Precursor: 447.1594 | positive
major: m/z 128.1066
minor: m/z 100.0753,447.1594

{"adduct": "[M+H]+", "formula": "C22H24ClFN4O3", "fragments": "128.1066 C7H14NO+; 100.0753 C5H10NO+", "class": "Organoheterocyclic compounds > Diazanaphthalenes > Benzodiazines", "smiles": "COc1cc2ncnc(Nc3ccc(F)c(Cl)c3)c2cc1OCCCN1CCOCC1", "name": "Gefitinib", "instrument": "Orbitrap ID-X", "collision_energy": "NCE 20/30 merged"}
